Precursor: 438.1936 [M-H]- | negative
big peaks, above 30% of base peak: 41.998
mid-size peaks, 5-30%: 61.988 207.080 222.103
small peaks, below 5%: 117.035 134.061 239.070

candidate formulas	C26H25N5O2 (+0.1 ppm), C16H34N5O5PS (-2.2 ppm), C16H31FN5O6P (+2.9 ppm), C21H25F4N5O (+3.1 ppm); 64 CHNOPSFCl formulas within 5 ppm
formula	C26H25N5O2
fragments	222.103 C14H12N3-, 207.080 C13H9N3-, 41.998 CNO-
diagnostic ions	41.998 = cyanate
rdbe	17
smiles	CC(=O)N1CCC(NC(=O)c2cc(-c3ccccc3)nc3c2c(C)nn3C)c2ccccc21
instrument	Orbitrap ID-X
collision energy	NCE 60%
